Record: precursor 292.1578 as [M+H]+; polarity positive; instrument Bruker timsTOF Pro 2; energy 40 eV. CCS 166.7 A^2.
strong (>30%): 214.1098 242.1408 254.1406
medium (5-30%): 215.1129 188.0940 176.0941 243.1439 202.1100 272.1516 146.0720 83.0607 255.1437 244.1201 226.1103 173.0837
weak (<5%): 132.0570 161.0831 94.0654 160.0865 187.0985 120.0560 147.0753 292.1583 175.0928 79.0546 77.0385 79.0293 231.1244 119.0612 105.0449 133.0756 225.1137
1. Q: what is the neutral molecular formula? C14H18FN5O
2. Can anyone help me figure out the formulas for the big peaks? 272.1516 C14H18N5O+, 244.1201 C12H14N5O+, 160.0865 C9H10N3+, 120.0560 C6H6N3+, 94.0654 C6H8N+, 83.0607 C4H7N2+
3. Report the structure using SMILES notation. Cc1ccn(-c2ccc(N3CCCC(F)(CO)C3)nn2)n1
4. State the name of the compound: {3-fluoro-1-[6-(3-methyl-1H-pyrazol-1-yl)pyridazin-3-yl]piperidin-3-yl}methanol
